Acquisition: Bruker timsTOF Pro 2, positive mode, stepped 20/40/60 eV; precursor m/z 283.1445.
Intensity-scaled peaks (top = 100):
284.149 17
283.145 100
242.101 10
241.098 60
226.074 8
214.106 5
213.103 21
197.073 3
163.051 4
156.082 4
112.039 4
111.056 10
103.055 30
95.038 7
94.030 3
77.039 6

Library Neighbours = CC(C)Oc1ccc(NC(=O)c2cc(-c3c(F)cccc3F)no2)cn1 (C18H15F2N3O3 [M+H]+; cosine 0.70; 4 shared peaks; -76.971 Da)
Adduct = [M+H-NH3]+
Candidate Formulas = C8H23FN7O2P (+1.0 ppm), C17H21N3O2 (+1.3 ppm), C12H22ClN7 (+4.2 ppm), C10H26FN5S2 (+8.0 ppm); 23 CHNOPSFCl formulas within 10 ppm
Formula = C17H21N3O2
Smiles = c1c(NC(=O)C(C)(N)c2ccccc2)cncc1OCCC
